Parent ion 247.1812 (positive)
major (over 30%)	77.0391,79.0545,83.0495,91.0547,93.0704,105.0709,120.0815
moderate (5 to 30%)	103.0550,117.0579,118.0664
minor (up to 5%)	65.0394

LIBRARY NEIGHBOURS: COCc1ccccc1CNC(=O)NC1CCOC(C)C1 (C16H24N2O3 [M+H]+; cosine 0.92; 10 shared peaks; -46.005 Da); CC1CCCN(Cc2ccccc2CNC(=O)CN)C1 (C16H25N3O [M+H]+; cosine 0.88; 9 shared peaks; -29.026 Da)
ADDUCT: [M+H]+
CANDIDATE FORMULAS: C12H23FN2O2 (-1.8 ppm), C15H22N2O (+2.9 ppm), C13H27O2P (-3.8 ppm), C14H27ClO (-4.5 ppm), C8H19FN8 (+9.2 ppm)
FORMULA: C15H22N2O
PRECURSOR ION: C15H23N2O+
FRAGMENTS: 120.0815 C8H10N+, 93.0704 C7H9+, 77.0391 C6H5+
DIAGNOSTIC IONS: 91.0547 = benzyl/tropylium, 77.0391 = phenyl
SMILES: CC1CC1C(=O)NCc1ccccc1CN(C)C
INSTRUMENT: Bruker timsTOF Pro 2
COLLISION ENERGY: 60 eV
CCS: 158.0
